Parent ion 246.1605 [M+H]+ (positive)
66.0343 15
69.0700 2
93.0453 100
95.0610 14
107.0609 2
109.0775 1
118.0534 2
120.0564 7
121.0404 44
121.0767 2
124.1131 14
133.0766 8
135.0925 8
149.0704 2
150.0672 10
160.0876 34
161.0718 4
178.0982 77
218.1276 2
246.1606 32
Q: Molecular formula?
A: C14H19N3O
Q: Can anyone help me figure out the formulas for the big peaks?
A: 178.0982 C9H12N3O+, 121.0404 C6H5N2O+, 93.0453 C5H5N2+
Q: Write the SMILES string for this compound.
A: Cc1cnc(C(=O)N(C2CCCC2)C2CC2)cn1
Q: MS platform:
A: Bruker timsTOF Pro 2
Q: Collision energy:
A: 20/40/60 eV combined
Q: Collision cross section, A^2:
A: 155.8
